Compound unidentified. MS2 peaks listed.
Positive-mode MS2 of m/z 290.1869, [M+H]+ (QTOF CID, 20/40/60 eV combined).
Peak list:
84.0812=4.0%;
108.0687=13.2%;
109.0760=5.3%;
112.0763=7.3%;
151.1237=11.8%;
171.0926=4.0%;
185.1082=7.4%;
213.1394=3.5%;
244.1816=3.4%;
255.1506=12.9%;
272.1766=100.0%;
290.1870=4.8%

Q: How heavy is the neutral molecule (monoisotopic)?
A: 289.1790
Q: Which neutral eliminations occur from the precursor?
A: H2O (water) to 272.1766
Q: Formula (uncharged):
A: C16H23N3O2
Q: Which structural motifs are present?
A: amide; lactam; aniline nitrogen; benzene ring
Q: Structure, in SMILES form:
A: CCCNc1ccccc1NC(=O)C1CCCCC(=O)N1
